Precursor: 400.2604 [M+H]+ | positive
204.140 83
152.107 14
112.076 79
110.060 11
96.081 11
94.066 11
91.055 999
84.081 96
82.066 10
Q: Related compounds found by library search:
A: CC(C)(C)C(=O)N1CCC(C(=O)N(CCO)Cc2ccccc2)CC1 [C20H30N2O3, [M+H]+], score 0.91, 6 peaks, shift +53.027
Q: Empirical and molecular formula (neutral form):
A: C23H33N3O3
Q: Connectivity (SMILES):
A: O=C(NC1CN(Cc2ccccc2)CCC1CO)C1CCCN(C(=O)C2CC2)C1
Q: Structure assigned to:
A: N-[1-benzyl-4-(hydroxymethyl)piperidin-3-yl]-1-cyclopropanecarbonylpiperidine-3-carboxamide
Q: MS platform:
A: Bruker timsTOF Pro 2
Q: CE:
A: 60 eV
Q: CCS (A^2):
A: 198.8
